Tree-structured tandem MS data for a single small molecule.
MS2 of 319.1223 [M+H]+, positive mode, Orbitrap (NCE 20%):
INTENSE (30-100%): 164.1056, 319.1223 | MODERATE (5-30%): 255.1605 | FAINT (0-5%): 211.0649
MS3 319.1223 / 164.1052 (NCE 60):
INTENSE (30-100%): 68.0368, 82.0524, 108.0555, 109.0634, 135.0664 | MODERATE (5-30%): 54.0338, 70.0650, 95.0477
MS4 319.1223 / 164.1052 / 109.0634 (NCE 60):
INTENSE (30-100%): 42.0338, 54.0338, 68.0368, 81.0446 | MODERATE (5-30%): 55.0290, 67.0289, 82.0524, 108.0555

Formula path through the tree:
C15H19N4O2S+, minus C7H7O2S gives C8H12N4+, minus C3H5N gives C5H7N3+
FORMULA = C15H18N4O2S
SMILES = N(c1cnc(N2CCCC2)nc1)S(=O)(=O)Cc1ccccc1
